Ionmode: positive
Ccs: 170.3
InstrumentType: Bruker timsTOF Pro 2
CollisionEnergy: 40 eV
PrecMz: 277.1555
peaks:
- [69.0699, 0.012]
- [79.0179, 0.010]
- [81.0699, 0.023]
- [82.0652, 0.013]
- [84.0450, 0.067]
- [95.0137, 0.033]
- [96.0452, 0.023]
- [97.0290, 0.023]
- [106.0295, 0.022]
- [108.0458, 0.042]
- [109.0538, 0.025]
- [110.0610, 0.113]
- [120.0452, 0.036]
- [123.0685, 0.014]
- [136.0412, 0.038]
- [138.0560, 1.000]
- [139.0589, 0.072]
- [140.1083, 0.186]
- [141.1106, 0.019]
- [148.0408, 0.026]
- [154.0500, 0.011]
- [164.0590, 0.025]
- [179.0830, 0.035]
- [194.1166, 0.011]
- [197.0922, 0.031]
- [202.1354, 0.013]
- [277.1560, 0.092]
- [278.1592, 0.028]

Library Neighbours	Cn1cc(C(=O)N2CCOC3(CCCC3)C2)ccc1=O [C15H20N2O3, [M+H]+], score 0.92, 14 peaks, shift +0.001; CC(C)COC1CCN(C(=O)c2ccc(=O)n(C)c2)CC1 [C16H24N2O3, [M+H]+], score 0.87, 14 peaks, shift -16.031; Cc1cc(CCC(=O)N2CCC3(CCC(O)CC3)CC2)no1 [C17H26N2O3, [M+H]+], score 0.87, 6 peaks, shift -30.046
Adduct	[M+H]+
Candidate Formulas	C8H20N8OS (+0.5 ppm), C13H25O4P (-3.0 ppm), C15H20N2O3 (+3.0 ppm), C8H17FN8O2 (+8.6 ppm), C12H24N2O3S (-9.2 ppm); 14 CHNOPSFCl formulas within 10 ppm
Formula	C15H20N2O3
Groups	amide; pyridine; morpholine
Smiles	Cn1cc(C(=O)N2CCOC3CCCCC32)ccc1=O
Name	1-methyl-5-(octahydro-2H-1,4-benzoxazine-4-carbonyl)-1,2-dihydropyridin-2-one
